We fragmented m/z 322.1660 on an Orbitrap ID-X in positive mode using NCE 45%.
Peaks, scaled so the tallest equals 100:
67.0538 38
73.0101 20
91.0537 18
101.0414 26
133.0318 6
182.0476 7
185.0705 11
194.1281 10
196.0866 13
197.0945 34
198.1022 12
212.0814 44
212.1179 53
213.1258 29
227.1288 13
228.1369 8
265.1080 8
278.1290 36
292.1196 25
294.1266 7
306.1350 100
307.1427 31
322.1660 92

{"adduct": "[M+H]+", "formula": "C18H19N5O", "smiles": "Cc1ccc(Oc2ccc(Nc3cc(C(C)C)ncn3)cc2)nn1"}
